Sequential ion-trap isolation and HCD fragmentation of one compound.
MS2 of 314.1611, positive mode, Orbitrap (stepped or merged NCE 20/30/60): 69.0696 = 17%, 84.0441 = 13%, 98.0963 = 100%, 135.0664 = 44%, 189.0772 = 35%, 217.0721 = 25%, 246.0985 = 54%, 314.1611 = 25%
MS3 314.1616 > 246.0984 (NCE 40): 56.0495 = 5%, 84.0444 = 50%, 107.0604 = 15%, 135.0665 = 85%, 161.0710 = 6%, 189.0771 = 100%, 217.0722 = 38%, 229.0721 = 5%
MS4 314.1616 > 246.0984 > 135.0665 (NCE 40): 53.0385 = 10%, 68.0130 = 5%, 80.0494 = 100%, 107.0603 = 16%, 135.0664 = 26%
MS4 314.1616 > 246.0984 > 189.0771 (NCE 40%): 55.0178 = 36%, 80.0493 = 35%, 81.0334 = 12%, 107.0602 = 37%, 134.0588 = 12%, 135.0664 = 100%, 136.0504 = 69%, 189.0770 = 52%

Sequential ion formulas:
C16H20N5O2+ -(C5H8)-> C11H12N5O2+ -(C5H5NO2)-> C6H7N4+
C16H20N5O2+ -(C5H8)-> C11H12N5O2+ -(C2H3NO)-> C9H9N4O+
Adduct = [M+H]+
Formula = C16H19N5O2
Smiles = O=C(Nc1ccc2n[nH]nc2c1)C1CC(=O)N(C2CCCC2)C1
